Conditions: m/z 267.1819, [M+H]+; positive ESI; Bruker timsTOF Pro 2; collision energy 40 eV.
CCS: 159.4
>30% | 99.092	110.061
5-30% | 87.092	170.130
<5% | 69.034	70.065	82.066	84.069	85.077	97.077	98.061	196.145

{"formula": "C13H22N4O2", "groups": "amide; primary amine; tertiary amine; piperazine", "name": "(2R)-2-amino-1-{4-[(4,5-dimethyl-1,3-oxazol-2-yl)methyl]piperazin-1-yl}propan-1-one", "smiles": "Cc1nc(CN2CCN(C(=O)C(C)N)CC2)oc1C"}
